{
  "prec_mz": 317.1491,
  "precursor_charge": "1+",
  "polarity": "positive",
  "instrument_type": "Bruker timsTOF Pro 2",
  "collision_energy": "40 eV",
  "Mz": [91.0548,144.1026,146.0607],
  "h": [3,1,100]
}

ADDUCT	[M+H]+
NEUTRAL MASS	316.1423
FORMULA	C17H20N2O4
DIAGNOSTIC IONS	91.0548 = benzyl/tropylium
SMILES	O=C(O)CC1CCN(C(=O)CN2Cc3ccccc3C2=O)CC1
